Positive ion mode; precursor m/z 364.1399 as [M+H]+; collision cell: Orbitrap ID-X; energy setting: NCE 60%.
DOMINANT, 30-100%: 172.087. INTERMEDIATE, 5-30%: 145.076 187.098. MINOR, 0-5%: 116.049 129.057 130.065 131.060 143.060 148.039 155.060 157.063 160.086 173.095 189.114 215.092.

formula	C19H17N5O3
smiles	Cn1nc(-c2cccnc2)cc1CNC(=O)Cn1c(=O)oc2ccccc21
